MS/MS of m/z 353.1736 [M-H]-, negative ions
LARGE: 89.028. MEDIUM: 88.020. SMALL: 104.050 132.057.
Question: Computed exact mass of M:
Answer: 354.1804
Question: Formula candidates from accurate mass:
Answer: C10H24ClFN10O (+0.5 ppm), C18H22N6O2 (+1.3 ppm), C16H27N4O3P (-3.4 ppm), C10H27ClN10S (-5.8 ppm), C16H21F3N6 (+8.2 ppm); 51 CHNOPSFCl formulas within 10 ppm
Question: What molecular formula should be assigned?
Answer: C18H22N6O2
Question: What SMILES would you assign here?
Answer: Cn1nccc1C1OCCCC1CNC(=O)c1ccc2nnn(C)c2c1
Question: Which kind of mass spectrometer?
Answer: Bruker timsTOF Pro 2
Question: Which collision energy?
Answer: 60 eV
Question: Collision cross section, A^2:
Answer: 190.3
